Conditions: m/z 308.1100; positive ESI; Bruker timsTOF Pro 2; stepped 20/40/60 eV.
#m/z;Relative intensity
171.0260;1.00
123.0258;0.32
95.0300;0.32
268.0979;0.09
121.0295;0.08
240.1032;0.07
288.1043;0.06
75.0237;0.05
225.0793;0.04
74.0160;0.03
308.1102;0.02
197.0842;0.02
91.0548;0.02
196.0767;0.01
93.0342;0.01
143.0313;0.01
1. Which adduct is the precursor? [M+H]+
2. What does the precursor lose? FH (hydrogen fluoride) to 288.1043
3. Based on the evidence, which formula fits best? C16H15F2NO3
4. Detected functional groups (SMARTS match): amide; methoxy; benzene ring
5. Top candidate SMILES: COc1ccc(C)cc1NC(=O)c1ccccc1OC(F)F
